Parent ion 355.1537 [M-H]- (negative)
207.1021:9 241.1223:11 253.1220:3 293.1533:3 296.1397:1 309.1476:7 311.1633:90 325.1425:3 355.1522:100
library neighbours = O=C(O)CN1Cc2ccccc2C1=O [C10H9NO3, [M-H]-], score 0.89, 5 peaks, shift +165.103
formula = C21H24O5
fragments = 311.1633 C20H23O3-, 309.1476 C20H21O3-, 293.1533 C20H21O2-, 241.1223 C16H17O2-, 207.1021 C12H15O3-
neutral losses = CO2 (carbon dioxide) to 311.1633; CH2O2 (formic acid (or H2O + CO)) to 309.1476
rdbe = 10
class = Stilbenes
smiles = COc1cc(CCc2ccccc2)c(C(=O)O)c2c1CC(C(C)(C)O)O2
instrument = Orbitrap ID-X
collision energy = 20% (normalized)
